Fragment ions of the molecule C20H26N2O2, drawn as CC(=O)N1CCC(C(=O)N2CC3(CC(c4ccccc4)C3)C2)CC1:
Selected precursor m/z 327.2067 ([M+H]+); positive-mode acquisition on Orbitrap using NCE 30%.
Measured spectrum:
|m/z|relative abundance|label|
|:-:|:-:|:-:|
|84.0805|16|C5H10N+|
|91.0540|7|C7H7+|
|112.0754|100|C6H10NO+|
|126.0910|28|C7H12NO+|
|129.0696|15|C10H9+|
|154.0859|16|C8H12NO2+|
|157.1009|13|C12H13+|
|174.1277|19|C12H16N+|
|285.1962|5|C18H25N2O+|
|327.2065|27|C20H27N2O2+|
